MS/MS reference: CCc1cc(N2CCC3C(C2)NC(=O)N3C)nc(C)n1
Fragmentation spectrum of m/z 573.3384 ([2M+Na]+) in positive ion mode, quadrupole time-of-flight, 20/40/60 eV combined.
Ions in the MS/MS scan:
m/e: 99.0623,298.1625
I: 3,100
label: -,C14H21N5NaO+
Ion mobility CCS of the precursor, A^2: 226.0
